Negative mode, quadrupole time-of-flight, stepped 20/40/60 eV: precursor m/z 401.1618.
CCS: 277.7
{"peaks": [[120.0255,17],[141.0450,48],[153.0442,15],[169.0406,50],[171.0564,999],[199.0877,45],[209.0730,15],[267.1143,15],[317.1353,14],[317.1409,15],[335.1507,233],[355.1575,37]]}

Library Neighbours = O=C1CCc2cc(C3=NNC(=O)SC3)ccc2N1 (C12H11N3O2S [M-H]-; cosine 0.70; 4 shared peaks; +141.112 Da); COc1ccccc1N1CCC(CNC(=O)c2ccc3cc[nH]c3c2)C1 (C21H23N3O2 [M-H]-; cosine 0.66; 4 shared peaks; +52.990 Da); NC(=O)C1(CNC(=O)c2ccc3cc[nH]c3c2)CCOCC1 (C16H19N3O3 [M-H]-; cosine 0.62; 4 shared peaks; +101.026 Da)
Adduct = [M+HCOO]-
Formula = C19H21FN4O2
Smiles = c1cc(CCC(=O)NC2CC(Cn3ccnc3)CC2O)c(F)cc1C#N
Name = rac-3-(4-cyano-2-fluorophenyl)-N-[(1R,2R)-2-hydroxy-4-[(1H-imidazol-1-yl)methyl]cyclopentyl]propanamide
